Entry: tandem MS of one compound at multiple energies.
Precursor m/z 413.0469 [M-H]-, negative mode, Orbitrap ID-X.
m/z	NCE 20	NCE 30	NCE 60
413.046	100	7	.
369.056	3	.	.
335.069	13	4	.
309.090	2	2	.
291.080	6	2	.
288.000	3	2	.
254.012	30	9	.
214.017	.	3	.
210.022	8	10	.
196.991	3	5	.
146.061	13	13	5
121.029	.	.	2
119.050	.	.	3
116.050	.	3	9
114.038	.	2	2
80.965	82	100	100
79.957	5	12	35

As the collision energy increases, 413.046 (C16H17N2O7S2-) gives way to 80.965 (HO3S-) as the dominant ion.
Question: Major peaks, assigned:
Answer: 335.069 C15H15N2O5S-, 254.012 C10H8NO5S-, 210.022 C9H8NO3S-, 146.061 C9H8NO-, 80.965 HO3S-, 79.957 O3S-
Question: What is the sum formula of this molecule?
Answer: C16H18N2O7S2
Question: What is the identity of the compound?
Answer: Sulbenicillin
Question: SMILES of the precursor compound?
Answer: CC1(C)SC2C(NC(=O)C(c3ccccc3)S(=O)(=O)O)C(=O)N2C1C(=O)O
